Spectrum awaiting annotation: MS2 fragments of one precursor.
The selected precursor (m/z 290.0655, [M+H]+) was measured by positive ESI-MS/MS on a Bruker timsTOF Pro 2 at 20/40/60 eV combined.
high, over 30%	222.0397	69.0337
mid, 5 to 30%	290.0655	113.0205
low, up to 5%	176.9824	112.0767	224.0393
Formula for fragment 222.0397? C8H10F2NO2S+
Identify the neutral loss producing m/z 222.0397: C4H4O
Neutral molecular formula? C12H13F2NO3S
SMILES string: O=C(NCCS(=O)(=O)c1ccc(F)c(F)c1)C1CC1
Known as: N-[2-(3,4-difluorobenzenesulfonyl)ethyl]cyclopropanecarboxamide
